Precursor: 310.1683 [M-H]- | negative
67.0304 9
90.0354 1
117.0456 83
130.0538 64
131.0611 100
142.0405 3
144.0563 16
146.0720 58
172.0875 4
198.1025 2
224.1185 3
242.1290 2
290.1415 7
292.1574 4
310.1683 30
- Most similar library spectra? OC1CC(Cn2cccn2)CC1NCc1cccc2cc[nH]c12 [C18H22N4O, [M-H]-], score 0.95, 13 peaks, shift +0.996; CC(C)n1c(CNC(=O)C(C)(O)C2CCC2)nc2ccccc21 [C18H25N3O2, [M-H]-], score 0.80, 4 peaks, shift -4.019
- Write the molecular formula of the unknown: C17H21N5O
- How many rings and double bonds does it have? 10
- SMILES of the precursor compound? OC1CC(Cn2cccn2)CC1NCc1cccc2cn[nH]c12
- MS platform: Bruker timsTOF Pro 2
- CE: 40 eV
- Collision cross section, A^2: 174.5
